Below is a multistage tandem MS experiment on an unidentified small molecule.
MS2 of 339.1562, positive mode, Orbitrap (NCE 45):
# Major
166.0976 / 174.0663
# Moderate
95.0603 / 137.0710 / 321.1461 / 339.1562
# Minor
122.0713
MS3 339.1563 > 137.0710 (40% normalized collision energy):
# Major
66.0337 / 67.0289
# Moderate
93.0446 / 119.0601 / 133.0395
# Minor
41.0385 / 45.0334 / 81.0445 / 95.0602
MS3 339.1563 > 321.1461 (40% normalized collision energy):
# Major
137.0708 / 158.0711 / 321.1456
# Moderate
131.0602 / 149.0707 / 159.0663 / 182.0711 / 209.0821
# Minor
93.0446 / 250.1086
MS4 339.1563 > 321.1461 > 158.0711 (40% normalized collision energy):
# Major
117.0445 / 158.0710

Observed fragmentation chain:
C17H19N6O2+ -(H2O)-> C17H17N6O+ -(C8H9N3O)-> C9H8N3+
- Which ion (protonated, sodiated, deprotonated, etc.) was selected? [M+H]+
- Elemental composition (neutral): C17H18N6O2
- Annotation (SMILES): Cc1nc2ccc(NC(=O)c3cc(N4CCOCC4)ncn3)cc2[nH]1
